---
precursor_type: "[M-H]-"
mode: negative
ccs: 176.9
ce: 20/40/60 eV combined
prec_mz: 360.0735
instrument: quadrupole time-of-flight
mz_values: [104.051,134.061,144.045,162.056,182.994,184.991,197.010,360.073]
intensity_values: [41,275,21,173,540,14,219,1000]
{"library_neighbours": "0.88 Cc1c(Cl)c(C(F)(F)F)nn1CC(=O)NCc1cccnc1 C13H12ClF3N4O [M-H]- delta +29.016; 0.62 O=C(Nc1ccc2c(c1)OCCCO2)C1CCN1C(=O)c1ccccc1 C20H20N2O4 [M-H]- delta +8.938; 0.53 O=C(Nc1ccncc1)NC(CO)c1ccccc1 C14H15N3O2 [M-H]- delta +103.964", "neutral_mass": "361.0805", "candidate_formulas": "C15H15ClF3N3O2 (+0.8 ppm), C12H12N9O3P (+2.0 ppm), C15H20FNO4S2 (-2.8 ppm), C14H19NO8S (-6.5 ppm), C14H15N7OS2 (+7.8 ppm); 112 CHNOPSFCl formulas within 10 ppm", "formula": "C15H15ClF3N3O2", "smiles": "Cc1c(Cl)c(C(F)(F)F)nn1CC(=O)NCc1ccccc1CO"}
